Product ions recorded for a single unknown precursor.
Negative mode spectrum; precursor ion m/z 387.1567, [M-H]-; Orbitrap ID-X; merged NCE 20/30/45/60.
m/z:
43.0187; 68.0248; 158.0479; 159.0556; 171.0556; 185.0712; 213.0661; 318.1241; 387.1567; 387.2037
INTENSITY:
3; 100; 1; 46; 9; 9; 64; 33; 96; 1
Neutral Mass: 388.1648
Precursor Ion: C21H19N6O2-
Fragments: 213.0661 C12H9N2O2-; 159.0556 C9H7N2O-; 68.0248 C2H2N3-
Formula: C21H20N6O2
Rdbe: 15
Groups: amide; benzene ring; pyrimidine
Smiles: C(CCC(=O)Nc1ccc(Cn2cncn2)cc1)c1nc(=O)c2ccccc2[nH]1
